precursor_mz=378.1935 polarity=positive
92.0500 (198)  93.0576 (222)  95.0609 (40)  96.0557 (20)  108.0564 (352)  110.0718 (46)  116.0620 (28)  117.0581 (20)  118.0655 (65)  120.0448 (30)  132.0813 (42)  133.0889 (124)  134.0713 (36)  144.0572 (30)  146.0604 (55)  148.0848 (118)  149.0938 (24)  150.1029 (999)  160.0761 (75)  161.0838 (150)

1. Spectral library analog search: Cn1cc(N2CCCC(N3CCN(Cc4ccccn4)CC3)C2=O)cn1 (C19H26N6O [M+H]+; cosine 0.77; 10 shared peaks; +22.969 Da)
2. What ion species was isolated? [M+H]+
3. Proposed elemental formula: C21H23N5O2
4. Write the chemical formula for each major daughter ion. 161.0838 C8H9N4+, 150.1029 C8H12N3+, 108.0564 C5H6N3+, 93.0576 C6H7N+, 92.0500 C6H6N+
5. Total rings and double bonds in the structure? 13
6. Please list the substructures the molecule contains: lactam, aniline nitrogen, benzene ring, pyridine, pyrazole
7. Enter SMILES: c1(COc2cccc(NC3CCCN(c4cnn(C)c4)C3=O)c2)cccnc1
8. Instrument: Bruker timsTOF Pro 2
9. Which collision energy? 60 eV
10. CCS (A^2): 184.2
